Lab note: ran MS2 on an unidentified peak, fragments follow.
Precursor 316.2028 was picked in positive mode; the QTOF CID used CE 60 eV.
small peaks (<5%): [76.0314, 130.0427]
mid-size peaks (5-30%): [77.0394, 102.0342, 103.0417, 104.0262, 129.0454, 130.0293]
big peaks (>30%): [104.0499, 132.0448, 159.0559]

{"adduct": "[M+H]+", "formula": "C18H25N3O2", "smiles": "CC(C)CN(CC(C)C)C(=O)Cn1ncc2ccccc2c1=O"}
